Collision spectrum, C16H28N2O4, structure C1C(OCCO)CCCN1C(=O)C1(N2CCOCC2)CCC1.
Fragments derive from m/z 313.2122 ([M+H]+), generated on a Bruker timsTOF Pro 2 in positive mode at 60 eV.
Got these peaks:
# > 30 %
112.076 [C6H10NO+] 140.108 [C8H14NO+]
# 5–30 %
84.081 [C5H10N+]
# ≤ 5 %
68.050 [C4H6N+]
